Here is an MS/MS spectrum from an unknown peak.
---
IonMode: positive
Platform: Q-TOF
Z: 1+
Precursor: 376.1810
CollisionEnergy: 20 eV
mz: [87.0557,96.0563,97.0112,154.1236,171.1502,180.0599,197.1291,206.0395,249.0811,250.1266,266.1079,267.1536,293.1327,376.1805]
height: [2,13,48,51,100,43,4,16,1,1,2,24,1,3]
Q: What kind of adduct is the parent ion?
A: [M+H]+
Q: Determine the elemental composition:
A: C18H25N5O2S
Q: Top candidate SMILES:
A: O=C(CC1CCCC1)NCCNC(=O)Nc1ccnn1Cc1cccs1
